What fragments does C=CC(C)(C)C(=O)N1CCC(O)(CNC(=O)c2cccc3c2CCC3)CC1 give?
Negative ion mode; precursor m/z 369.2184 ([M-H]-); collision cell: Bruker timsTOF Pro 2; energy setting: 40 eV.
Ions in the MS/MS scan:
98.024 2
112.077 9
117.071 50
140.107 8
160.077 100
174.093 17
190.123 24
216.102 13
228.104 68
238.122 6
351.209 25
369.218 32
CCS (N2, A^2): 201.6
